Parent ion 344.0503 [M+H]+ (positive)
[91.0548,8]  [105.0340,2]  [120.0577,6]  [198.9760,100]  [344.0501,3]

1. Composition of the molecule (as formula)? C14H18BrNO4
2. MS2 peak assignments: 198.9760 C8H8BrO+; 120.0577 C8H8O+; 91.0548 C7H7+
3. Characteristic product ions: 91.0548 = benzyl/tropylium
4. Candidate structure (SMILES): COC(=O)C1CC(O)CN1Cc1ccc(OC)cc1Br
5. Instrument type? Bruker timsTOF Pro 2
6. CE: 20/40/60 eV combined
